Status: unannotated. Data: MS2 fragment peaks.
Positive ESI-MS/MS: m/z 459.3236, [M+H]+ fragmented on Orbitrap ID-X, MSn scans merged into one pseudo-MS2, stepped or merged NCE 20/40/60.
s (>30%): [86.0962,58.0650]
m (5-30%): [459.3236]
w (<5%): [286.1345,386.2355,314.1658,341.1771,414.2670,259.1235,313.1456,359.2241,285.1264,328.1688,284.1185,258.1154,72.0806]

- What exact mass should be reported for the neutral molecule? 458.3158
- What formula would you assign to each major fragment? 286.1345 C19H16N3+; 86.0962 C5H12N+; 58.0650 C3H8N+
- Which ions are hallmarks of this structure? 58.0650 = dimethyliminium
- What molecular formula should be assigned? C28H38N6
- Degree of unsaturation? 13
- Predicted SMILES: Cc1cc(NCCCN(C)C)c2ccc3c(ccc4c(NCCCN(C)C)cc(C)nc43)c2n1
